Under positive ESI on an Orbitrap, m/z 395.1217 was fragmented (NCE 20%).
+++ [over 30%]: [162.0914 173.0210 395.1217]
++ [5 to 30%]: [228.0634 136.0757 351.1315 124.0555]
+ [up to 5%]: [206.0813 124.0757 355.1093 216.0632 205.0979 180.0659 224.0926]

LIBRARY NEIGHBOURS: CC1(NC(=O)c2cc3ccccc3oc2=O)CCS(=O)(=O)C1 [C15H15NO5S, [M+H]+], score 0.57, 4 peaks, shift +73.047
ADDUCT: [M+H]+
NEUTRAL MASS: 394.1140
CANDIDATE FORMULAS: C19H17F3N2O4 (+1.0 ppm), C25H18N2OS (+1.1 ppm), C22H16F6 (-3.0 ppm), C13H27FO8S2 (+3.3 ppm), C12H23ClN8OS2 (+4.9 ppm); 93 CHNOPSFCl formulas within 5 ppm
FORMULA: C19H17F3N2O4
FRAGMENTS: 351.1315 C18H18F3N2O2+; 228.0634 C11H9F3NO+; 173.0210 C8H4F3O+; 162.0914 C10H12NO+; 136.0757 C8H10NO+
NEUTRAL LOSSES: CO2 (carbon dioxide) to 351.1315
SMILES: COc1ccc(N2CC(CNC(=O)c3cccc(C(F)(F)F)c3)OC2=O)cc1
